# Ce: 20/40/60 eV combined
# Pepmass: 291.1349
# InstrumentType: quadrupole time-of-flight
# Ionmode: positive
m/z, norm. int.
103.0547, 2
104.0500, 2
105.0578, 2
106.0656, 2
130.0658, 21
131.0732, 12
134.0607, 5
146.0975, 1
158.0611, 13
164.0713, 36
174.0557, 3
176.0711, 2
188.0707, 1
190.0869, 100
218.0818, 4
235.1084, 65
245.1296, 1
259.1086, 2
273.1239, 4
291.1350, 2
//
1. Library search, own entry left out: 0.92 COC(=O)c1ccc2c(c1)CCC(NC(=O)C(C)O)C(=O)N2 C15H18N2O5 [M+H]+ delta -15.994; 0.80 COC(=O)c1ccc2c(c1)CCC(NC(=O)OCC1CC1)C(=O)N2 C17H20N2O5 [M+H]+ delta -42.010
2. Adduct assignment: [M+H]+
3. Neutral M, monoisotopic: 290.1267
4. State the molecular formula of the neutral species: C15H18N2O4
5. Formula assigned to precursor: C15H19N2O4+
6. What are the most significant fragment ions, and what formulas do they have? 235.1084 C12H15N2O3+, 190.0869 C11H12NO2+, 164.0713 C9H10NO2+, 158.0611 C10H8NO+, 130.0658 C9H8N+
7. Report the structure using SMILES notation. CCC(=O)NC1CCc2cc(C(=O)OC)ccc2NC1=O
